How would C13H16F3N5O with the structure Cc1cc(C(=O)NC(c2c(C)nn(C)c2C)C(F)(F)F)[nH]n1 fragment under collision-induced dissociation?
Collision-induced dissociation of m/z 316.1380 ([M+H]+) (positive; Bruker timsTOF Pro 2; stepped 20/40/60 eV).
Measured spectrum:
Product m/z:
109.0402, 111.0921, 141.0829, 191.0798, 316.1385
abundance:
5, 5, 15, 100, 15
ion:
C5H5N2O+, C6H11N2+, -, C8H10F3N2+, C13H17F3N5O+
